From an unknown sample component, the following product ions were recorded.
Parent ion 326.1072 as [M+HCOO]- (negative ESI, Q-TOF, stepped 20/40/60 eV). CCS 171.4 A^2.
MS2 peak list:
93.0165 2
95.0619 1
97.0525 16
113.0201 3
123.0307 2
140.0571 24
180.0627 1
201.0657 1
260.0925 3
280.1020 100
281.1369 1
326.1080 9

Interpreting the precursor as [M+HCOO]- gives M = 326.1072 - 44.9982, i.e. 281.1090 Da.
Accurate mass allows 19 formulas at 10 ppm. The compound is C12H13F2N5O (+0.6 ppm, 8 rings plus double bonds).
Fragment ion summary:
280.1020 C12H12F2N5O-, loss of formic acid from the adduct (CH2O2)
140.0571 C4H6N5O-, loss of C9H8F2O2
113.0201 C6H3F2-, loss of C7H11N5O3
97.0525 C3H5N4-, loss of C10H9F2NO3
The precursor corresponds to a C12H13F2N5O species with structure CC(c1ccc(F)c(F)c1)n1cc(CNC(N)=O)nn1.
